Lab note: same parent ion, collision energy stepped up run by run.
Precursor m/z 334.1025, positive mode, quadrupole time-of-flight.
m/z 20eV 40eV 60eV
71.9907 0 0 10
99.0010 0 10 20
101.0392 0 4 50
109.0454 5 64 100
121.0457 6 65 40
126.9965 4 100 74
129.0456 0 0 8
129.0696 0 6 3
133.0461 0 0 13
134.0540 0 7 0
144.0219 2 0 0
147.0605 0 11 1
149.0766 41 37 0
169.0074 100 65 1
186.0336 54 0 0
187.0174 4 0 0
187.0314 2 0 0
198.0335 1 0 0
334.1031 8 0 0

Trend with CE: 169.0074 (C6H5N2O2S+) dominant early, 109.0454 (C7H6F+) dominant late.
Determine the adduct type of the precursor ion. [M+H]+. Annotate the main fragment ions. 169.0074 C6H5N2O2S+, 149.0766 C10H10F+, 147.0605 C10H8F+, 133.0461 C9H6F+, 126.9965 C4H3N2OS+, 121.0457 C8H6F+, 109.0454 C7H6F+, 99.0010 C3H3N2S+. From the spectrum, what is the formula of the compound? C16H16FN3O2S. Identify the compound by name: 2-acetamido-N-{[1-(4-fluorophenyl)cyclopropyl]methyl}-1,3-thiazole-4-carboxamide. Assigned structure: CC(=O)Nc1nc(C(=O)NCC2(c3ccc(F)cc3)CC2)cs1.
